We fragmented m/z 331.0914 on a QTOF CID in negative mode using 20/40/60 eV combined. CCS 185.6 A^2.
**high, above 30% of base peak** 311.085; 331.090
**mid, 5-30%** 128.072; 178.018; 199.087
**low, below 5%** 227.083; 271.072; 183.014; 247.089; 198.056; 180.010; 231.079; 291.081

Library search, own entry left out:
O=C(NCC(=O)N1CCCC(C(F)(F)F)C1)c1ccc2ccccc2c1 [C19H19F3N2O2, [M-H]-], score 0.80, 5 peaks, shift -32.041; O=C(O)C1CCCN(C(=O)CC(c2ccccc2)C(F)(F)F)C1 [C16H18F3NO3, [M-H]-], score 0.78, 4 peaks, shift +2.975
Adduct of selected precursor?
[M-H]-
What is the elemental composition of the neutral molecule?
C14H15F3N2O4
Formula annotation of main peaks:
311.085 C14H13F2N2O4-, 271.072 C14H11N2O4-, 227.083 C13H11N2O2-, 199.087 C12H11N2O-, 183.014 C8H3F2NO2-, 178.018 C8H3FN2O2-, 128.072 C6H10NO2-
Neutral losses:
FH (hydrogen fluoride) to 311.085
Structural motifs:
carboxylic acid, amide, pyridine, piperidine, trifluoromethyl
SMILES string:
O=C(O)C1CCN(C(=O)c2ncccc2OCC(F)(F)F)CC1
So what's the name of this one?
1-[3-(2,2,2-trifluoroethoxy)pyridine-2-carbonyl]piperidine-4-carboxylic acid
